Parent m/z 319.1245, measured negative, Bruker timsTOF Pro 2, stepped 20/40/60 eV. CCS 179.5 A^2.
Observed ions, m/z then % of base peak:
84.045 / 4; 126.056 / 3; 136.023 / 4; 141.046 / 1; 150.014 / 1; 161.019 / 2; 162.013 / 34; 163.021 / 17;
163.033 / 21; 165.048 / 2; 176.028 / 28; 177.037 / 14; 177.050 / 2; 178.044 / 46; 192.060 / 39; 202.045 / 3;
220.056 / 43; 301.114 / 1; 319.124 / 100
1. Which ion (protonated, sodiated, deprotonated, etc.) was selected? [M-H]-
2. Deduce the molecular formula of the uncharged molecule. C15H20N4O2S
3. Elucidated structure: N(CC(O)CN1CCCC1=O)c1ncnc2sc(CC)cc12
4. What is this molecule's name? 1-[3-({6-ethylthieno[2,3-d]pyrimidin-4-yl}amino)-2-hydroxypropyl]pyrrolidin-2-one
